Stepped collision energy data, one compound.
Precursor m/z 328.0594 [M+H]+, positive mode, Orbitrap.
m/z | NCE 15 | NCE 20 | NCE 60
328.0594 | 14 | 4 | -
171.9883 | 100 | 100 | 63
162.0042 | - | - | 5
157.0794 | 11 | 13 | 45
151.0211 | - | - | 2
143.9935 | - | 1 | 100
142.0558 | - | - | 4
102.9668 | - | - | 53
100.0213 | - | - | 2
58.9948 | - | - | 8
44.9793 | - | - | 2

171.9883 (C6H6NOS2+) rules the low-energy spectrum, and 143.9935 (C5H6NS2+) rules the high-energy one.
1. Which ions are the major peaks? 171.9883 C6H6NOS2+; 157.0794 C7H13N2S+; 143.9935 C5H6NS2+
2. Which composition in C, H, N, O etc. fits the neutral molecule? C13H17N3OS3
3. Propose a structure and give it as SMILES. Cc1csc(SCC(=O)Nc2nc(C(C)(C)C)cs2)n1
4. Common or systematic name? N-(4-tert-butyl-1,3-thiazol-2-yl)-2-[(4-methyl-1,3-thiazol-2-yl)sulfanyl]acetamide
